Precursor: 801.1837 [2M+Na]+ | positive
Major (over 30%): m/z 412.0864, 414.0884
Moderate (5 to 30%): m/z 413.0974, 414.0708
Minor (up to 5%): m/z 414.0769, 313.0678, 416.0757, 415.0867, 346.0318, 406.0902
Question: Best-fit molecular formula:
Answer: C19H20ClN3O2S
Question: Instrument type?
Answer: Bruker timsTOF Pro 2
Question: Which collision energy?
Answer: 60 eV
Question: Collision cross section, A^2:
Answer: 267.7
